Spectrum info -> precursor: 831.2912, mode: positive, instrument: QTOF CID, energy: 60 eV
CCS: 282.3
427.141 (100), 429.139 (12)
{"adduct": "[2M+Na]+", "neutral_mass": "404.1503", "formula": "C21H25ClN2O4", "rdbe": "10"}
